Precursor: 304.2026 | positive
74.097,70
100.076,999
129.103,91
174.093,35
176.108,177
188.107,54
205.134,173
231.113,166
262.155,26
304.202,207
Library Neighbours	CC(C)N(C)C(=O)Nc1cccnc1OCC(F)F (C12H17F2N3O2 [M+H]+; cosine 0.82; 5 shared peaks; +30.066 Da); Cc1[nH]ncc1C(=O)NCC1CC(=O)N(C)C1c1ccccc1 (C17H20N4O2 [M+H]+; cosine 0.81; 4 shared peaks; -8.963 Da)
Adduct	[M+H]+
Formula	C17H25N3O2
Fragments	231.113 C13H15N2O2+, 205.134 C12H17N2O+, 176.108 C11H14NO+, 129.103 C6H13N2O+, 100.076 C5H10NO+
Rdbe	7
Groups	lactam, urea, benzene ring
Name	3-methyl-1-[(1-methyl-5-oxo-2-phenylpyrrolidin-3-yl)methyl]-3-(propan-2-yl)urea
Smiles	c1ccccc1C1C(CNC(=O)N(C)C(C)C)CC(=O)N1C
Instrument	Bruker timsTOF Pro 2
Collision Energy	20 eV
Ccs	174.9
